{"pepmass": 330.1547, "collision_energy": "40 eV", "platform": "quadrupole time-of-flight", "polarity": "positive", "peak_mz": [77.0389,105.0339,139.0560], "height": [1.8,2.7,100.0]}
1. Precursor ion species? [M+H]+
2. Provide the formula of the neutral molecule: C16H24FNO3S
3. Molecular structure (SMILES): COc1ccc(CN(C)C2CCCCC2S(C)(=O)=O)cc1F
4. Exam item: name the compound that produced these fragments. N-[(3-fluoro-4-methoxyphenyl)methyl]-2-methanesulfonyl-N-methylcyclohexan-1-amine
